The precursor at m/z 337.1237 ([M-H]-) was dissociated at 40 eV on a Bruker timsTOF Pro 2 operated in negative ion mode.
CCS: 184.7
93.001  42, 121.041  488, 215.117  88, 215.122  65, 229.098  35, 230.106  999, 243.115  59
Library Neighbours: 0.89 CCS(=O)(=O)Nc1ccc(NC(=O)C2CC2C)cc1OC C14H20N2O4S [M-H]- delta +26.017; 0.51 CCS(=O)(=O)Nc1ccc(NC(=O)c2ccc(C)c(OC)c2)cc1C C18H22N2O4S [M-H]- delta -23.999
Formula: C16H22N2O4S
Fragments: 243.115 C14H15N2O2-, 230.106 C13H14N2O2-, 229.098 C13H13N2O2-, 215.117 C13H15N2O-, 93.001 C2H5O2S-
Smiles: C(C)S(=O)(=O)Nc1ccc(NC(=O)CC2C=CCC2)cc1OC
